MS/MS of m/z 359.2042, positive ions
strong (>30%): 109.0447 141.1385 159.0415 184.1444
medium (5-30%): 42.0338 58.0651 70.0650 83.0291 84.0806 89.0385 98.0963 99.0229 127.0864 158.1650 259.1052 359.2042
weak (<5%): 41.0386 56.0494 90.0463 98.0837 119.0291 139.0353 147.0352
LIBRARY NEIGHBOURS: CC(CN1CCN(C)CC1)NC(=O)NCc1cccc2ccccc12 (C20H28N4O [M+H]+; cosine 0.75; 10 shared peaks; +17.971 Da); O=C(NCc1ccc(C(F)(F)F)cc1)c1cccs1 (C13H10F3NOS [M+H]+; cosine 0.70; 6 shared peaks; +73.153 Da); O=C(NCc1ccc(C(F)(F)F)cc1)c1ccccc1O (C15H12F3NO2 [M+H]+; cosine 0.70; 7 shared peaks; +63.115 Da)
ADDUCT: [M+H]+
FORMULA: C17H25F3N4O
FRAGMENTS: 259.1052 C12H14F3N2O+; 184.1444 C9H18N3O+; 159.0415 C8H6F3+; 158.1650 C8H20N3+; 141.1385 C8H17N2+; 127.0864 C6H11N2O+; 109.0447 C7H6F+; 70.0650 C4H8N+
NAME: 3-[1-(4-methylpiperazin-1-yl)propan-2-yl]-1-{[3-(trifluoromethyl)phenyl]methyl}urea
SMILES: CC(CN1CCN(C)CC1)NC(=O)NCc1cccc(C(F)(F)F)c1
INSTRUMENT: Orbitrap ID-X, MSn scans merged into one pseudo-MS2
COLLISION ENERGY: NCE 20/30/40/60 merged
